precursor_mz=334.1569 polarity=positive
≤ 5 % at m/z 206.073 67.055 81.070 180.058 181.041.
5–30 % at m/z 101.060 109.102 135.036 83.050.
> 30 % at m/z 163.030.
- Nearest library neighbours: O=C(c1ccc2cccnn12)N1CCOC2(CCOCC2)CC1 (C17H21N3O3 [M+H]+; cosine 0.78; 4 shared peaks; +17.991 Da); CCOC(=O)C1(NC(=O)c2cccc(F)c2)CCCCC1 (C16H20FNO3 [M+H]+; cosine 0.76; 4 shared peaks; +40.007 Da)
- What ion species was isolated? [M+H]+
- Neutral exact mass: 333.1489
- What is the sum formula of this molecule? C17H20FN3O3
- Calculated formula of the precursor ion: C17H21FN3O3+
- What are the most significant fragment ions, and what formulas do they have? 163.030 C8H4FN2O+; 135.036 C7H4FN2+; 109.102 C8H13+; 101.060 C5H9O2+; 83.050 C5H7O+
- Anyone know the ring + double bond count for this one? 9
- Structure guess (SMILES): CC(NC(=O)c1ncc2c(F)cccn12)C1CC(C(=O)O)C1(C)C
- Instrument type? Bruker timsTOF Pro 2
- Collision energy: 40 eV
- CCS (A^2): 175.4
